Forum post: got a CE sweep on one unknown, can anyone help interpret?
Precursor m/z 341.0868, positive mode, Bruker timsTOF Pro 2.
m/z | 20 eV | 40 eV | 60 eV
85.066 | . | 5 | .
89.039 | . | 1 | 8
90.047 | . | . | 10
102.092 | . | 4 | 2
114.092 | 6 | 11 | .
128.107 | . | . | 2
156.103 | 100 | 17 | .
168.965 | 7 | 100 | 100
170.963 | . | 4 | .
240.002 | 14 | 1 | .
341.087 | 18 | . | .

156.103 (C8H14NO2+) dominates at low energy and 168.965 (C7H6Br+) at high energy.
adduct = [M+H]+
fragments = 240.002 C10H11BrNO+; 168.965 C7H6Br+; 156.103 C8H14NO2+; 114.092 C6H12NO+; 90.047 C7H6+
formula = C15H21BrN2O2
smiles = CC(C)(C)C(=O)NCCC(=O)NCc1ccc(Br)cc1
